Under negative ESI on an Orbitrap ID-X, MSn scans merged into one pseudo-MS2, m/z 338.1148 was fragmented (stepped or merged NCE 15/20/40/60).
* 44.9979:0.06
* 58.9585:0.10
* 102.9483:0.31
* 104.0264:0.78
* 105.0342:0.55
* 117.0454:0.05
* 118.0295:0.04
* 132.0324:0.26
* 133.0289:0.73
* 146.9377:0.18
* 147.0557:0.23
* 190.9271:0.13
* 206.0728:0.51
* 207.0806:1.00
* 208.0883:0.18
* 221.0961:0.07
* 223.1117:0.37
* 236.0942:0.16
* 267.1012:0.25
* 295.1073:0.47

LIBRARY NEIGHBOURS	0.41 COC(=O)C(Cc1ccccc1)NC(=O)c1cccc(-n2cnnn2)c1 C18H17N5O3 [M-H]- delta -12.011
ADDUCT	[M-H]-
CANDIDATE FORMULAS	C9H19FN7O4P (+0.2 ppm), C18H17N3O4 (+0.5 ppm), C11H22F4NO4P (-0.5 ppm), C10H22Cl2F3N5 (+4.8 ppm), C11H19F6N3S (+5.0 ppm); 32 CHNOPSFCl formulas within 5 ppm
FORMULA	C18H17N3O4
FRAGMENTS	295.1073 C17H15N2O3-, 221.0961 C16H13O-, 147.0557 C8H7N2O-, 133.0289 C8H5O2-, 117.0454 C7H5N2-, 105.0342 C7H5O-, 44.9979 CHO2-
SMILES	COc1ccc(C(CC2OC(=O)c3ccccc32)=NNC(N)=O)cc1
NAME	)(E)-)1-(4-methoxyphenyl)-2-(3-oxo-1H-2-benzofuran-1-yl)ethylidene(amino(urea
